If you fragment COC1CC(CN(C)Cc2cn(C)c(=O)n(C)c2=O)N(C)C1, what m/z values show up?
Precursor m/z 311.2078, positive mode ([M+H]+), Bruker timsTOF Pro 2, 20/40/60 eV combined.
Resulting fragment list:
intense: m/z 128.1079
moderate: m/z 96.0450 / 96.0815 / 153.0667 / 311.2078
faint: m/z 81.0578 / 94.0656
CCS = 171.0
